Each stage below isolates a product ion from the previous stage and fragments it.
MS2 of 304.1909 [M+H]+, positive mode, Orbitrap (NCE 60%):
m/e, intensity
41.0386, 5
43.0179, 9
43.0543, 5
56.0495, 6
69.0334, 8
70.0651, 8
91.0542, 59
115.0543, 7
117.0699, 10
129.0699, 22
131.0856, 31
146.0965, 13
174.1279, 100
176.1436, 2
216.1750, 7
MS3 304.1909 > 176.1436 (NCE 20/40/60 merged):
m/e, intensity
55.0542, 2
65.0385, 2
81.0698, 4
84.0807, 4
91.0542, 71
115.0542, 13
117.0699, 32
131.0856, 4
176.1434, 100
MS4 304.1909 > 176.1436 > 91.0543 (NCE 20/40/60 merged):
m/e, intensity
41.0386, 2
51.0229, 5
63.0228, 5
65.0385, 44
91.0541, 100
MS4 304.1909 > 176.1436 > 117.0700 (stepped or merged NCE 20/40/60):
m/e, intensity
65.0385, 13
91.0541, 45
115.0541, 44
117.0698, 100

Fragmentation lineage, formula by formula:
C18H26NO3+ -(C6H8O3)-> C12H18N+ -(C5H11N)-> C7H7+
C18H26NO3+ -(C6H8O3)-> C12H18N+ -(C3H9N)-> C9H9+
Formula	C18H25NO3
Smiles	CC(=O)OC(C)(C)C(=O)N1CCCCC(c2ccccc2)C1
